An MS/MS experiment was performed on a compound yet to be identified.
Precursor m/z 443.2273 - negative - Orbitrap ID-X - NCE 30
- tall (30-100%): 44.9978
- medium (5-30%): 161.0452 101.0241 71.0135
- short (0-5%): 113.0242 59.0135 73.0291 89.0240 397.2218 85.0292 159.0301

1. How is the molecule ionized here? [M+HCOO]-
2. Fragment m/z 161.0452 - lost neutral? C16H26O4
3. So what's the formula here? C21H34O7
4. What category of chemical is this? Terpene glycosides
5. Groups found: ketone; alcohol; glycoside
6. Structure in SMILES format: CC1=CC2C(CC1OC1OC(CO)C(O)C(O)C1O)C(C)CC(=O)C2C(C)C
